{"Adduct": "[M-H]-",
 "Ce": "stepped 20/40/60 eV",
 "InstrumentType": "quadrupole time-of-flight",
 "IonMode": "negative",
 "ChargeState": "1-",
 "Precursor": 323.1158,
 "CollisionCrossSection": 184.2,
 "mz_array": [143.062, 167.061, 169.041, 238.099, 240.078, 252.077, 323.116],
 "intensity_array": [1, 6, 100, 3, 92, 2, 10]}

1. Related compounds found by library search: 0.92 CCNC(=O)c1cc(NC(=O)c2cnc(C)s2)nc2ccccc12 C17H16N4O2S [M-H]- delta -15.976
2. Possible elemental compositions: C17H16N4O3 (+2.6 ppm), C9H17F5N4O3 (+3.1 ppm), C13H22ClFN2O4 (-6.6 ppm), C16H20O7 (+6.7 ppm); 49 CHNOPSFCl formulas within 10 ppm
3. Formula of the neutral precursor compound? C17H16N4O3
4. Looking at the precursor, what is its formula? C17H15N4O3-
5. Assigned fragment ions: 240.078 C13H10N3O2-, 238.099 C14H12N3O-, 169.041 C10H5N2O-, 167.061 C11H7N2-
6. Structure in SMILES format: N(CC)C(=O)c1cc(NC(=O)c2cc(C)no2)nc2ccccc12
